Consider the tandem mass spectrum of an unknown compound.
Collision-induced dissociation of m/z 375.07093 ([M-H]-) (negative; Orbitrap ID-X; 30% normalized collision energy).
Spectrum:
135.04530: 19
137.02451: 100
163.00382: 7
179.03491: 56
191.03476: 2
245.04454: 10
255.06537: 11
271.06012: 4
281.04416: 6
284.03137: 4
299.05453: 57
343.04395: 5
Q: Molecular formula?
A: C18H16O9
Q: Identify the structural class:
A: Phenylpropanoids and polyketides > Depsides and depsidones
Q: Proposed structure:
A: COCc1c(O)c(C(=O)O)c(C)c2c1OC(=O)c1c(C)cc(O)c(O)c1O2
